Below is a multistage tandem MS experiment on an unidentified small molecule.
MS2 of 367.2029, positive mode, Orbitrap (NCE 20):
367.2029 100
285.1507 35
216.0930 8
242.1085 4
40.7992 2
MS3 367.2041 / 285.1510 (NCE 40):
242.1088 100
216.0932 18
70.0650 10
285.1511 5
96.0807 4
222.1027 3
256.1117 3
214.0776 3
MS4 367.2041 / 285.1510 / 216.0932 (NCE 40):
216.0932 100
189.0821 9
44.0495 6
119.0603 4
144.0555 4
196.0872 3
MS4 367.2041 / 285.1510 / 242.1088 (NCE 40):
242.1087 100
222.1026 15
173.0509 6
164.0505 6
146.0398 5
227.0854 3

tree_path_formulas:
C20H24FN6+, minus C4H6N2 gives C16H18FN4+, minus C4H7N gives C12H11FN3+
C20H24FN6+, minus C4H6N2 gives C16H18FN4+, minus C2H5N gives C14H13FN3+
- Precursor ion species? [M+H]+
- Give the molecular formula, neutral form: C20H23FN6
- Tentative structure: Cc1cnn(CCN2CCN(c3ncnc(-c4ccccc4)c3F)CC2)c1
